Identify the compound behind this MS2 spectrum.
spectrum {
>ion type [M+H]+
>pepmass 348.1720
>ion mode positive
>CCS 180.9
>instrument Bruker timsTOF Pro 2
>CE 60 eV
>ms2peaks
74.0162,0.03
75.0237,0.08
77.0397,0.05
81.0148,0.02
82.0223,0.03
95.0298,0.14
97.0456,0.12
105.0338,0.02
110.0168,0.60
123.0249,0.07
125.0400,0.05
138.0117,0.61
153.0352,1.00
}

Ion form [M+H]+; neutral M computed as 348.1720 - 1.0073 = 347.1647.
Even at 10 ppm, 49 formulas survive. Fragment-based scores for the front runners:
C18H22FN3O3 +0.6 ppm, 100%
C11H22FN9OS -1.4 ppm, 100%
C15H23F2N3O4 -2.7 ppm, 100%
C11H19F2N9O2 +5.0 ppm, 100%
C18H25ClF3N +5.6 ppm, 100%
The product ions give C18H22FN3O3 and C15H23F2N3O4 the same support; formula: C18H22FN3O3 (+0.6 ppm, RDBE 9).
Diagnostic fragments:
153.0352 C8H6FO2+, loss of C10H17N3O
125.0400 C7H6FO+, loss of C11H17N3O2
123.0249 C7H4FO+, loss of C11H19N3O2
97.0456 C6H6F+, loss of C12H17N3O3
95.0298 C6H4F+, loss of C12H19N3O3
Assign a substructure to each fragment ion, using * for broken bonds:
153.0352 *C(=O)c1c(F)cccc1OC
125.0400 *c1c(F)cccc1OC
123.0249 *c1c(F)cccc1OC
97.0456 *c1cccc(F)c1*
So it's COCC1CN(C(=O)c2c(F)cccc2OC)CC1c1cnn(C)c1, which fits C18H22FN3O3.
